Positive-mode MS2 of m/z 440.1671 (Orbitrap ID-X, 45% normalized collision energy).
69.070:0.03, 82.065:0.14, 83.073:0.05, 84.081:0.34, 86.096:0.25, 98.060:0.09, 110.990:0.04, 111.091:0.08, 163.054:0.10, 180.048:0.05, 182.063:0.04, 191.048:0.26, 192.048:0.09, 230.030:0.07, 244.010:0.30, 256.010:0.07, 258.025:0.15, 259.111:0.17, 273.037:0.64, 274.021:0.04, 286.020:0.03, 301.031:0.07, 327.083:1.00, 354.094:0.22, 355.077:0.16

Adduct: [M+H]+
Formula: C20H29N3O4S2
Fragments: 355.077 C15H19N2O4S2+, 354.094 C15H20N3O3S2+, 327.083 C14H19N2O3S2+, 259.111 C11H19N2O3S+, 244.010 C9H10NO3S2+, 191.048 C6H11N2O3S+, 86.096 C5H12N+, 84.081 C5H10N+
Groups: amide; sulfonamide; piperidine; pyrrolidine; thiophene
Smiles: O=C(NC1CCCC1)C1CCN(S(=O)(=O)c2cc(C(=O)N3CCCC3)cs2)CC1
Name: N-CYCLOPENTYL-1-{[4-(PYRROLIDINE-1-CARBONYL)THIOPHEN-2-YL]SULFONYL}PIPERIDINE-4-CARBOXAMIDE
